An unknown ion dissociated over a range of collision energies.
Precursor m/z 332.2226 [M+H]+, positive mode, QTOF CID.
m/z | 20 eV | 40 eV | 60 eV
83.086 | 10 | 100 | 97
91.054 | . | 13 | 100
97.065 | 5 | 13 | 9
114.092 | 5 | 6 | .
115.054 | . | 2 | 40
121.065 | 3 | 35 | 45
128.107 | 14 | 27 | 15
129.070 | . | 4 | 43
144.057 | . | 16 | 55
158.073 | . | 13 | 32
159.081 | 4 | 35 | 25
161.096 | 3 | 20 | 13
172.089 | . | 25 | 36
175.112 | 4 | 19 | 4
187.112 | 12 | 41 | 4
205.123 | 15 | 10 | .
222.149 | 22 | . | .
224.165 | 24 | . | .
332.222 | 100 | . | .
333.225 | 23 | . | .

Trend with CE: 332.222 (C20H30NO3+) dominant early, 91.054 (C7H7+) dominant late.
formula	C20H29NO3
smiles	COc1ccccc1C1(CNC(=O)C2CCCCC2)CCOCC1
